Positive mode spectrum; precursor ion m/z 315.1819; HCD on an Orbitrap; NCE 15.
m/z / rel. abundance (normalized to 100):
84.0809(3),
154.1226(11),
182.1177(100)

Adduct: [M+H]+
Neutral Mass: 314.1743
Candidate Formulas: C10H22N10S (-1.1 ppm), C17H22N4O2 (+1.1 ppm), C9H26N6O4S (+3.2 ppm); 14 CHNOPSFCl formulas within 5 ppm
Formula: C17H22N4O2
Diagnostic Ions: 84.0809 = tetrahydropyridinium (piperidine type)
Smiles: CCCC(=O)N1CCCCC1C(=O)Nc1nc2ccccc2[nH]1
